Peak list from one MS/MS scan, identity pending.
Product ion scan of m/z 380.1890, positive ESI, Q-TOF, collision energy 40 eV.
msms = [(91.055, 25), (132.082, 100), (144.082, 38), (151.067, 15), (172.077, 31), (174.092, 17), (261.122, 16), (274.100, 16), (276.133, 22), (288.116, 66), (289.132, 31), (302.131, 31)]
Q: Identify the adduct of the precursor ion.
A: [M+H]+
Q: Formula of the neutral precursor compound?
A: C21H22FN5O
Q: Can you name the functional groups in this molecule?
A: amide; aniline nitrogen; benzene ring; aryl fluoride
Q: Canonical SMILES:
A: Cc1ccc(-n2nnc(C(=O)N3CCCN(C)c4ccc(F)cc43)c2C)cc1
